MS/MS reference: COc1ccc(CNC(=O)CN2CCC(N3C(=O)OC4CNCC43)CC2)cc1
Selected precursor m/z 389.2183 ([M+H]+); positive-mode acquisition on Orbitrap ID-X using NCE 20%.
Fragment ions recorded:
+++, 30-100%	121.0646, 389.2180
++, 5-30%	224.1394, 139.0865
